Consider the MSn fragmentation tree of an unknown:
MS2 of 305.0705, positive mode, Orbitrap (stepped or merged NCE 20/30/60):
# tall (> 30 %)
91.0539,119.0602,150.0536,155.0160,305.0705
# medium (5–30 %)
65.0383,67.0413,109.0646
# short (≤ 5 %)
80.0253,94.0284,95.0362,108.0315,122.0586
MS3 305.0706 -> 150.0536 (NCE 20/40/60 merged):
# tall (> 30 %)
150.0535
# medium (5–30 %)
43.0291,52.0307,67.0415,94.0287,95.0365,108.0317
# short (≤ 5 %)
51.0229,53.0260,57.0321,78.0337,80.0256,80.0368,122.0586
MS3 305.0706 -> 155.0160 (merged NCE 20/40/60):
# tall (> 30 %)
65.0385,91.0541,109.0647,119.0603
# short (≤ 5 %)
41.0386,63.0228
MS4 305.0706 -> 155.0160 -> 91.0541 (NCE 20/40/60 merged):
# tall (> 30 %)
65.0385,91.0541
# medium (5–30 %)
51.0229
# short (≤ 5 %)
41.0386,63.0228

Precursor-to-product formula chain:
C13H13N4O3S+ -(C7H7O2S)-> C6H6N4O+
C13H13N4O3S+ -(C6H6N4O)-> C7H7O2S+ -(O2S)-> C7H7+
What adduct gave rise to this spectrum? [M+H]+
Formula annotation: C13H12N4O3S
Give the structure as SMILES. Cc1ccc(S(=O)(=O)n2nc(-c3ccco3)nc2N)cc1
